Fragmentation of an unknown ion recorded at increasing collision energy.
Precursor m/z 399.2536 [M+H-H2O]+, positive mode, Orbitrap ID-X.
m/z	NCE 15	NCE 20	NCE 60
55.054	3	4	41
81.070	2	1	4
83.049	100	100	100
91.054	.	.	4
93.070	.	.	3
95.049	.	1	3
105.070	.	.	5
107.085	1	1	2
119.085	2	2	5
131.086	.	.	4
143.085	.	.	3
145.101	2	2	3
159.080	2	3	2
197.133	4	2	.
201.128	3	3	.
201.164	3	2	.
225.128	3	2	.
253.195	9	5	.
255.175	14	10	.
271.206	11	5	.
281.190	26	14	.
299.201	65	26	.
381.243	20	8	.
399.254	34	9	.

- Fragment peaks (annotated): 381.243 C25H33O3+, 299.201 C20H27O2+, 281.190 C20H25O+, 271.206 C19H27O+, 255.175 C18H23O+, 83.049 C5H7O+, 55.054 C4H7+
- Proposed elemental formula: C25H36O5
- Natural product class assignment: Terpenoids > Sesquiterpenoids > Bisabolane sesquiterpenoids
- Exam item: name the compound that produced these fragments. vibsanin B
- Structure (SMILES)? CC(C)=CCCC1(C)C=CC(OC(=O)C=C(C)C)C(C)(O)C=CC(=O)C(CO)=CC1
